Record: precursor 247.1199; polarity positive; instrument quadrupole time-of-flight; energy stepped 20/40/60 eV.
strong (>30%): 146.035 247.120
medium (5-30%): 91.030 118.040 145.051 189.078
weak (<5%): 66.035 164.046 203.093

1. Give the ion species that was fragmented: [M+H]+
2. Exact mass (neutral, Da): 246.1117
3. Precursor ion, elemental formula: C12H15N4O2+
4. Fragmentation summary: 189.078 C9H9N4O+, 146.035 C7H4N3O+, 118.040 C6H4N3+
5. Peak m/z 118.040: C6H4N3+
6. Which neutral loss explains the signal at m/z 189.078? C3H6O
7. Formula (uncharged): C12H14N4O2
8. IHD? 8
9. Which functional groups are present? amide, morpholine, imidazole, pyrimidine
10. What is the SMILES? CC1COCCN1C(=O)c1cn2cccnc2n1
11. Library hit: (3S)-4-{imidazo[1,2-a]pyrimidine-2-carbonyl}-3-methylmorpholine
